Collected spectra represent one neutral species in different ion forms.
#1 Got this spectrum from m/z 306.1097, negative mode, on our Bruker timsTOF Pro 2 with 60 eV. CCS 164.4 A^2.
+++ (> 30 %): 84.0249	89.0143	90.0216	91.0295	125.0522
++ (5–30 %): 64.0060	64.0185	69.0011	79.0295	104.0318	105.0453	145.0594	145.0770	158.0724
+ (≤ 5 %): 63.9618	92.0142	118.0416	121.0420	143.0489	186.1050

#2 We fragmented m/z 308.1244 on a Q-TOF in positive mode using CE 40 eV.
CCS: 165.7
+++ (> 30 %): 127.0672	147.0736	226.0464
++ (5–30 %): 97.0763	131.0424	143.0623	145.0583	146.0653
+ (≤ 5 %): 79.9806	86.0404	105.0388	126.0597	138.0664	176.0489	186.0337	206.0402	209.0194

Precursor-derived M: 307.1170 from 306.1097 as [M-H]-, 307.1171 from 308.1244 as [M+H]+.
Formula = C12H19F2N3O2S
Fragments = from the [M-H]- precursor, 145.0594 C6H7F2N2-, 125.0522 C6H6FN2-, 105.0453 C6H5N2-, 91.0295 C5H3N2-, 63.9618 O2S-
Smiles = CCC1(CNS(=O)(=O)c2c(C(F)F)c(C)nn2C)CC1
